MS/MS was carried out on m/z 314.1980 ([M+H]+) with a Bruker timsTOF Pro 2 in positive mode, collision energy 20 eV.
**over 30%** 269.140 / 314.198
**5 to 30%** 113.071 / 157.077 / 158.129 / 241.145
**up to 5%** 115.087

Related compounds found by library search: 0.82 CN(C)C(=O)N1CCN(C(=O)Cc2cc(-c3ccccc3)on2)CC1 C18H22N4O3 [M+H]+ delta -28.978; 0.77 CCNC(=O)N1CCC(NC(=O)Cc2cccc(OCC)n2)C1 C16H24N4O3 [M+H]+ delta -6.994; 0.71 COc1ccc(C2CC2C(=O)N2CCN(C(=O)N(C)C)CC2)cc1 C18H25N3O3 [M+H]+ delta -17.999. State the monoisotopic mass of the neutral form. 313.1903. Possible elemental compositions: C17H23N5O (+1.5 ppm), C9H27N7O3S (+3.6 ppm), C16H27NO5 (+5.7 ppm), C14H29F2NO2S (+6.4 ppm); 17 CHNOPSFCl formulas within 10 ppm. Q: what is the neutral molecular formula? C17H23N5O. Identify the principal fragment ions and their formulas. 269.140 C15H17N4O+; 241.145 C14H17N4+; 158.129 C7H16N3O+; 157.077 C10H9N2+; 113.071 C5H9N2O+. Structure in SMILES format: CN(C)C(=O)N1CCN(Cc2cc(-c3ccccc3)[nH]n2)CC1.
